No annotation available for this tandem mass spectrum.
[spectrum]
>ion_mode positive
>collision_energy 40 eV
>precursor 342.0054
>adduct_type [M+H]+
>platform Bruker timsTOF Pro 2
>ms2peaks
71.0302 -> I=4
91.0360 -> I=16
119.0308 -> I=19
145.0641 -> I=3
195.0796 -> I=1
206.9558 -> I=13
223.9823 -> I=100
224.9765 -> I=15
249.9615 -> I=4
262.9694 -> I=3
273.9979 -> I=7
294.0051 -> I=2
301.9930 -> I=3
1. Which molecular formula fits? C13H10BrF2N3O
2. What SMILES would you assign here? O=C(Nc1ccc2cc(Br)cnc2n1)C1CC1C(F)F
